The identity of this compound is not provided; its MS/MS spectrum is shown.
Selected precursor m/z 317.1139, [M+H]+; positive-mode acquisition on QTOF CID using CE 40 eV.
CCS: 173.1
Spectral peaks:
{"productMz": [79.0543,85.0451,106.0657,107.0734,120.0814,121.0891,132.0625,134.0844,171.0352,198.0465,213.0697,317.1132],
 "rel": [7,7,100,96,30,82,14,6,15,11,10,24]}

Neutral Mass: 316.1057
Fragments: 213.0697 C9H13N2O2S+, 198.0465 C8H10N2O2S+, 132.0625 C6H8F2N+, 121.0891 C8H11N+, 107.0734 C7H9N+, 106.0657 C7H8N+, 85.0451 C5H6F+, 79.0543 C6H7+
Formula: C14H18F2N2O2S
Groups: aniline nitrogen; sulfonamide; benzene ring
Name: 3-({5,5-difluoro-2-azaspiro[3.3]heptan-2-yl}sulfonyl)-N,N-dimethylaniline
Smiles: CN(C)c1cccc(S(=O)(=O)N2CC3(CCC3(F)F)C2)c1
